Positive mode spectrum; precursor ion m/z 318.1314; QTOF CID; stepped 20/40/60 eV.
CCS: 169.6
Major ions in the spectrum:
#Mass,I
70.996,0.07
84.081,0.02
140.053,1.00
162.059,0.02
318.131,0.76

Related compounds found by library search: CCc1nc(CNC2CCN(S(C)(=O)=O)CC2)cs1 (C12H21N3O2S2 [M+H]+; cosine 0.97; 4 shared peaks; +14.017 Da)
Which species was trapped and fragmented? [M+H]+
Formulas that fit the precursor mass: C7H21Cl2N9O (-1.5 ppm), C13H23N3O2S2 (+3.0 ppm), C10H19ClF3N5O (+3.5 ppm), C17H19NO5 (-6.9 ppm); 45 CHNOPSFCl formulas within 10 ppm
Assigned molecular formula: C13H23N3O2S2
Peak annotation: 140.053 C7H10NS+
Hydrogen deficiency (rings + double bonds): 4
SMILES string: CC(C)c1nc(CNC2CCN(S(C)(=O)=O)CC2)cs1
